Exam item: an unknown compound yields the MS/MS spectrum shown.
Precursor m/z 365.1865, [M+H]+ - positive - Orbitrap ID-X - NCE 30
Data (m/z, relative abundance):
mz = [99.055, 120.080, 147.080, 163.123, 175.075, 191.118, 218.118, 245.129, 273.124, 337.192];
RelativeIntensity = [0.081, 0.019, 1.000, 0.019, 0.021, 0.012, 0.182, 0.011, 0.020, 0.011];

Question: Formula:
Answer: C22H24N2O3
Question: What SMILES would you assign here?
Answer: COc1ccc2c(c1)C(C(=O)N1CCNC(=O)C1c1ccccc1C)CC2
